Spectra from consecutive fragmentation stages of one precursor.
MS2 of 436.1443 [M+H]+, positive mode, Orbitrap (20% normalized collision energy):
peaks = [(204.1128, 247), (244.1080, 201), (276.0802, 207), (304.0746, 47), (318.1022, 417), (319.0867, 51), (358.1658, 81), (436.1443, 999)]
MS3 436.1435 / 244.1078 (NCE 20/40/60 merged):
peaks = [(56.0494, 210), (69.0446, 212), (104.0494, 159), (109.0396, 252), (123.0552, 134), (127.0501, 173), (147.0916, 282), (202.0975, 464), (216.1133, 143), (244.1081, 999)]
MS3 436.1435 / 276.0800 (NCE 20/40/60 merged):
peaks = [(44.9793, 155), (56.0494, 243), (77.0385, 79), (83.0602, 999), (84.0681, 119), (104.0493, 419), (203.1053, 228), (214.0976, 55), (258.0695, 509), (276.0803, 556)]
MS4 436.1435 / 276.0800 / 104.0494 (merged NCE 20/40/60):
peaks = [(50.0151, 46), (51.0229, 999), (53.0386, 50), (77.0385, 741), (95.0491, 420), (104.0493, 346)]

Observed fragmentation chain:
C22H22N5O3S+, minus C9H8N2OS gives C13H14N3O2+
C22H22N5O3S+, minus C9H8N2O gives C13H14N3O2S+
Suggest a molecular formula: C22H21N5O3S
Proposed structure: Cc1c(NC(=O)CSc2nnc(Cc3ccccc3)o2)c(=O)n(-c2ccccc2)n1C
